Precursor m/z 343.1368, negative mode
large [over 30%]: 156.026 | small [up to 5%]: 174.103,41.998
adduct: [M-H]-
candidate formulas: C15H24F4O2S (+2.2 ppm), C18H18F2N4O (-2.3 ppm), C11H24N2O10 (+2.9 ppm), C13H30ClN2O2PS (-3.9 ppm), C11H23F2N4O4P (+4.6 ppm); 34 CHNOPSFCl formulas within 5 ppm
formula: C18H18F2N4O
fragments: 41.998 CNO-
smiles: CCCn1c(CCNC(=O)c2cc(F)cc(F)c2)nc2cccnc21
name: 3,5-DIFLUORO-N-(2-{3-PROPYL-3H-IMIDAZO[4,5-B]PYRIDIN-2-YL}ETHYL)BENZAMIDE
instrument: Orbitrap ID-X
collision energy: 20% (normalized)
